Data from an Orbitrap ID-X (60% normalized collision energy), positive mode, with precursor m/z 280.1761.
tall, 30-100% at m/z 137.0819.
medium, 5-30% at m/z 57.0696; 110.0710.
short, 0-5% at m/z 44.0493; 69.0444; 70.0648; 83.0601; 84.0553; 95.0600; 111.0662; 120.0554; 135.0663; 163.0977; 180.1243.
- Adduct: [M+H]+
- Which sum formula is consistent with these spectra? C13H21N5O2
- Detected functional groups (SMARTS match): aniline nitrogen; carbamate; piperazine; pyrimidine
- Report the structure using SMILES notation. CC(C)(C)OC(=O)N1CCN(c2ncc(N)cn2)CC1
